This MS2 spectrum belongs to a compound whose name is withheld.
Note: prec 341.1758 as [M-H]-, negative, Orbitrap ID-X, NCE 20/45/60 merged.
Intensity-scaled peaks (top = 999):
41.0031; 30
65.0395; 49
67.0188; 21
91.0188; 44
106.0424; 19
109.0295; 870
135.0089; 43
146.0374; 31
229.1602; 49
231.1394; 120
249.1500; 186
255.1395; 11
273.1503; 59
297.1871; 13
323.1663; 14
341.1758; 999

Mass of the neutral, [M-H]- basis: 341.1758 + 1.0073 = 342.1831 Da
21 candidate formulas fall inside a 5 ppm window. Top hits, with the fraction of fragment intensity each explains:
C21H26O4 -0.1 ppm, 100%
C16H27ClN4O2 +2.4 ppm, 96%
C15H27N4O3P +2.9 ppm, 98%
C18H27FO5 -3.4 ppm, 96%
C14H23FN6O3 +4.4 ppm, 98%
Note: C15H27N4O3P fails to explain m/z 323.1663, but C21H26O4 accounts for it as C21H23O3-.
We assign C21H26O4, which fits the MS/MS peaks best (-0.1 ppm; RDBE = 9).
MS2 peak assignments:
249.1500 C15H21O3-, loss of C6H4O
231.1394 C15H19O2-, loss of C6H6O2
146.0374 C9H6O2-, loss of C12H19O2
135.0089 C7H3O3-, loss of C14H22O
109.0295 C6H5O2-, loss of C15H20O2
91.0188 C6H3O-, loss of C15H22O3
65.0395 C5H5-, loss of C16H20O4
41.0031 C2HO-, loss of C19H24O3
Substructure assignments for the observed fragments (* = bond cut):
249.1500 *CCCCCCCCC(=O)c1c(O)cccc1O
231.1394 *C(=O)CCCCCCCCc1ccc(O)cc1
135.0089 *C(=O)c1c(O)cccc1O
109.0295 *c1c(O)cccc1O
NP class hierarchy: Polyketides; Aromatic polyketides; Catechols with side chains
Identified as Malabaricone B (C21H26O4); SMILES: O=C(CCCCCCCCc1ccc(O)cc1)c1c(O)cccc1O
